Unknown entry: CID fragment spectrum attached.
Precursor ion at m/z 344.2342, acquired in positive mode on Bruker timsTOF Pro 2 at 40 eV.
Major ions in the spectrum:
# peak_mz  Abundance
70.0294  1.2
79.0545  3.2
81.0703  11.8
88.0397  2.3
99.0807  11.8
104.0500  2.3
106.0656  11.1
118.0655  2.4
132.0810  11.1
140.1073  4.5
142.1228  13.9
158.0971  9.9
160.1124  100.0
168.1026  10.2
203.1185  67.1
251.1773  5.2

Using [M+H]+, the arithmetic 344.2342 - 1.0073 gives 343.2269 Da for M.
Accurate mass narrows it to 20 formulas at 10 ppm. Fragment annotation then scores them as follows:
C13H29N9S +0.8 ppm, 59%
C20H29N3O2 +2.8 ppm, 100%
C10H27F2N9O2 +3.9 ppm, 78%
C13H26FN9O +7.3 ppm, 65%
Assigned: C20H29N3O2; ppm error +2.8; rings + double bonds 8.
Fragments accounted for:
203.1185 C12H15N2O+, loss of C8H15NO
160.1124 C11H14N+, loss of C9H16N2O2
142.1228 C8H16NO+, loss of C12H14N2O
132.0810 C9H10N+, loss of C11H20N2O2
106.0656 C7H8N+, loss of C13H22N2O2
99.0807 C6H11O+, loss of C14H19N3O
81.0703 C6H9+, loss of C14H21N3O2
Output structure C12(CCCC1)CN(C(=O)NC1CCN(c3ccccc3)CC1)CCO2, formula C20H29N3O2.
